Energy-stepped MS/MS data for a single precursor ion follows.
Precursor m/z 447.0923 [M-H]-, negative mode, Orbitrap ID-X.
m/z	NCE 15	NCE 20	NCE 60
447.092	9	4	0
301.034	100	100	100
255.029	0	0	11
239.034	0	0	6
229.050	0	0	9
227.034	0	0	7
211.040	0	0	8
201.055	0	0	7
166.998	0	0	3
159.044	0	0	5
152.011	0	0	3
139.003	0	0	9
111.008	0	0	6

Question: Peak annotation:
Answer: 301.034 C15H9O7-; 255.029 C14H7O5-
Question: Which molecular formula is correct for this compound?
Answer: C21H20O11
Question: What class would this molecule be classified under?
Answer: Phenylpropanoids and polyketides > Flavonoids > Flavonoid glycosides
Question: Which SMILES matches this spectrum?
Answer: c1(=O)c(O)c(-c2ccc(O)cc2)oc2c(O)c(OC3OC(C)C(O)C(O)C3O)cc(O)c12
Question: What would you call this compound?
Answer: Rhodionin
